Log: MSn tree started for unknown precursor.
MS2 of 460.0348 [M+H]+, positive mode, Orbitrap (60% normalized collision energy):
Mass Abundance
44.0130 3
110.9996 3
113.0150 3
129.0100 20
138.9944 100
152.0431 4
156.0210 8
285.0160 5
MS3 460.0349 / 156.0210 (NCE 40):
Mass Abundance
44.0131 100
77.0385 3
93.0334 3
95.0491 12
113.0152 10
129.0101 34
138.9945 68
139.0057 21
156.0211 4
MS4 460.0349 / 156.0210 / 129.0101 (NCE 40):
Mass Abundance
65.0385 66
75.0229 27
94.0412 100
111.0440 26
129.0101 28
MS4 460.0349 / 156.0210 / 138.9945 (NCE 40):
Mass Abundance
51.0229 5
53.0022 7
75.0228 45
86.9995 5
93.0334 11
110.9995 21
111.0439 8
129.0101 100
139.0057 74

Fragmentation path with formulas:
C18H12Cl2F4N5O+, minus C11H5ClF4N4 gives C7H7ClNO+, minus CHN gives C6H6ClO+
C18H12Cl2F4N5O+, minus C11H5ClF4N4 gives C7H7ClNO+, minus H3N gives C7H4ClO+
1. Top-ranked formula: C18H11Cl2F4N5O
2. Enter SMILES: O=C(NC(=Nc1cc(C(F)(F)F)[nH]n1)Nc1cc(F)cc(Cl)c1)c1cccc(Cl)c1
3. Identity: Parimifasor
